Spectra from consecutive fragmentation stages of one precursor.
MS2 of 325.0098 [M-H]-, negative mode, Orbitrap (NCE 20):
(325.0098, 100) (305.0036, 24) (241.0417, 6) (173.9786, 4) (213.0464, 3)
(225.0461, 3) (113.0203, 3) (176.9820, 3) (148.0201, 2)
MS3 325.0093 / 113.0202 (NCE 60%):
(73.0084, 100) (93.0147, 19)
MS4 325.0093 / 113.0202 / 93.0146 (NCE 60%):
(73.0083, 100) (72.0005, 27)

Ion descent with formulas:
C13H7F2N2O4S-, minus C7H4N2O4S gives C6H3F2-, minus FH gives C6H2F-
Formula: C13H8F2N2O4S
Smiles: Fc1ccc(S(=O)(=O)Nc2cc(-c3ccoc3)no2)c(F)c1
Name: 2,4-DIFLUORO-N-[3-(FURAN-3-YL)-1,2-OXAZOL-5-YL]BENZENE-1-SULFONAMIDE
